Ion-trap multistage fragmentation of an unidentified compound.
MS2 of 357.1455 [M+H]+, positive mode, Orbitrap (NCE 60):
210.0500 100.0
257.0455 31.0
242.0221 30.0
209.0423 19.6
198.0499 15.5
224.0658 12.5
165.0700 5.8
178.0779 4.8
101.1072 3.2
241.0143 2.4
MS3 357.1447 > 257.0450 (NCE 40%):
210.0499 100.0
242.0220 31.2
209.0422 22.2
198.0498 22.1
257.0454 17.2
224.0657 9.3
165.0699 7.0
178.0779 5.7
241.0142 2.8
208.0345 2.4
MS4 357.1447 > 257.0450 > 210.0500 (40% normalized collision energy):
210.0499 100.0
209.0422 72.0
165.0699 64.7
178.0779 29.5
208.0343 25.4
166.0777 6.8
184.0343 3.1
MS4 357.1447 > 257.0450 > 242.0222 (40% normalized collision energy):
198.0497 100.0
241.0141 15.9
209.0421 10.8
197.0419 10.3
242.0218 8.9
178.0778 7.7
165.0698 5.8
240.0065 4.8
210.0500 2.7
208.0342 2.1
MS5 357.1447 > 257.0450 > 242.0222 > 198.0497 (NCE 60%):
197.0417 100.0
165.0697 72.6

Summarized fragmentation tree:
C20H25N2S2+ -(C5H12N2)-> C15H13S2+ -(CH3S)-> C14H10S+
C20H25N2S2+ -(C5H12N2)-> C15H13S2+ -(CH3)-> C14H10S2+ -(CS)-> C13H10S+
Q: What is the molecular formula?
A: C20H24N2S2
Q: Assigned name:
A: methiothepin
Q: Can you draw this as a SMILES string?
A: CSc1ccc2c(c1)C(N1CCN(C)CC1)Cc1ccccc1S2
